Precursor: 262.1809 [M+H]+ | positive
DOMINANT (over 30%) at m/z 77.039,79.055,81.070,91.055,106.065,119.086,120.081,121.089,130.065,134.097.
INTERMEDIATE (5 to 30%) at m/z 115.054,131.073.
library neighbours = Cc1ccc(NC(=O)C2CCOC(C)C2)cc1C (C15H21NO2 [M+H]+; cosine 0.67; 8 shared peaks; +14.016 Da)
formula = C16H23NO2
fragments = 134.097 C9H12N+, 91.055 C7H7+, 81.070 C6H9+, 79.055 C6H7+, 77.039 C6H5+
diagnostic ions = 77.039 = phenyl
groups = amide, benzene ring
smiles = Cc1cc(C)c(NC(=O)C2CC(C)CCO2)c(C)c1
name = (2S,4S)-4-methyl-N-(2,4,6-trimethylphenyl)oxane-2-carboxamide
instrument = Bruker timsTOF Pro 2
collision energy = 60 eV
ccs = 163.3
